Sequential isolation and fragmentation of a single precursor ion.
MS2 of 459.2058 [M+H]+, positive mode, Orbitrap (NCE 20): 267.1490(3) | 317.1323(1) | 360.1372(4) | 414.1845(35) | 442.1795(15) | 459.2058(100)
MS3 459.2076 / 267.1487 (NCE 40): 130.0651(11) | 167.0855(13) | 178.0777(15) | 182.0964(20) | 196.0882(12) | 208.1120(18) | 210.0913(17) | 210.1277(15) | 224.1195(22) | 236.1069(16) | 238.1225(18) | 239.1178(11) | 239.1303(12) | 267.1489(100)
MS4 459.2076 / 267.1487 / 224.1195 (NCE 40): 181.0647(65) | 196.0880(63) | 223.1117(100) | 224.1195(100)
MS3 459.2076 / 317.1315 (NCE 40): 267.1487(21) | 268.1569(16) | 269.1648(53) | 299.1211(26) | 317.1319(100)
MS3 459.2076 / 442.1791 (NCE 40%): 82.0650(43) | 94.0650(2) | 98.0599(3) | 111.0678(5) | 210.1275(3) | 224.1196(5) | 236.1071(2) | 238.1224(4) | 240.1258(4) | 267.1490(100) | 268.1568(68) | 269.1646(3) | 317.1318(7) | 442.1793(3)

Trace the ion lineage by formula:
C23H31N4O4S+, minus H3N gives C23H28N3O4S+
{"formula": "C23H30N4O4S", "smiles": "C1CN(S(=O)(=O)c2cc(-c3nn(C)c(=O)c4c3CCCC4)ccc2CC)CCC1C(N)=O", "name": "1-{[2-ethyl-5-(3-methyl-4-oxo-3,4,5,6,7,8-hexahydrophthalazin-1-yl)phenyl]sulfonyl}piperidine-4-carboxamide"}
